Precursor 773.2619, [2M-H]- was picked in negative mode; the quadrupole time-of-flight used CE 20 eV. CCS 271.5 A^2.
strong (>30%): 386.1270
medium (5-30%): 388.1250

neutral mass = 387.1350
formula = C20H22ClN3O3
fragments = 386.1270 C20H21ClN3O3-
rdbe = 11
